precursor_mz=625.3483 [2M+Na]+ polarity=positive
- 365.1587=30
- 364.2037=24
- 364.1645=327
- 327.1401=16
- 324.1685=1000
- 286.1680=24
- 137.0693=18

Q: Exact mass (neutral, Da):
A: 301.1790
Q: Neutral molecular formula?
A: C17H23N3O2
Q: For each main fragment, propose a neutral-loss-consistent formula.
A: 324.1685 C17H23N3NaO2+
Q: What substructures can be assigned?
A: lactam, urea, benzene ring, piperazine
Q: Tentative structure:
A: CC1C(=O)NCCN1C(=O)NCC1(c2ccccc2C)CC1
Q: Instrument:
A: Bruker timsTOF Pro 2
Q: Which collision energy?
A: 20 eV
Q: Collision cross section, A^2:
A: 238.8
